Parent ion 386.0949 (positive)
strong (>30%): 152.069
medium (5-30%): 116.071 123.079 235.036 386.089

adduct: [M+Na]+
candidate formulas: C13H21ClF3NO5 (-1.0 ppm), C17H18FN3O3S (+1.1 ppm), C12H19ClFN7OS (+3.4 ppm), C19H19ClFNO3 (+5.3 ppm), C14H20Cl2FN5O (+7.7 ppm); 105 CHNOPSFCl formulas within 10 ppm
formula: C17H18FN3O3S
fragments: 152.069 C6H11NNaO2+, 116.071 C5H10NO2+
smiles: C1CCC(C(=O)O)CN1C(=O)Nc1ncc(Cc2ccc(F)cc2)s1
instrument: Bruker timsTOF Pro 2
collision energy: 20/40/60 eV combined
ccs: 193.9
